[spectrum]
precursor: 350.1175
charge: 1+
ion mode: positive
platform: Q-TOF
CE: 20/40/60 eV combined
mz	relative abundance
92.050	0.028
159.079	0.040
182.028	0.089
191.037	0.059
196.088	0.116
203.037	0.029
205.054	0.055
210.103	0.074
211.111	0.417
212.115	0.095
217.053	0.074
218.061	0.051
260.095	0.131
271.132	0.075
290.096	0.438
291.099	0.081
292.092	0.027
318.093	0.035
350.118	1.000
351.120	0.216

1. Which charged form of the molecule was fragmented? [M+H]+
2. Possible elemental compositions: C16H19N3O4S (+1.7 ppm), C13H23ClF3NO2S (+3.5 ppm), C22H14F3N (+6.8 ppm), C15H18F3NO5 (-10.0 ppm); 85 CHNOPSFCl formulas within 10 ppm
3. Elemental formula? C16H19N3O4S
4. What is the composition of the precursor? C16H20N3O4S+
5. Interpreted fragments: 318.093 C15H16N3O3S+; 290.096 C14H16N3O2S+; 271.132 C15H17N3O2+; 210.103 C13H12N3+; 196.088 C12H10N3+
6. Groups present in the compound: ester; sulfone; methoxy; benzene ring
7. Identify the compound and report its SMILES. COC(=O)C1CCc2nnc(-c3cccc(S(C)(=O)=O)c3)n2CC1
